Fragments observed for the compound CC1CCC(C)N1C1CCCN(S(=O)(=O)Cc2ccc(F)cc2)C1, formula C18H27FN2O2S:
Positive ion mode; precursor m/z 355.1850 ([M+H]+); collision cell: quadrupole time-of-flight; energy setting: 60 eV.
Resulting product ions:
{109.0452;100|83.0296;9|138.1286;6}
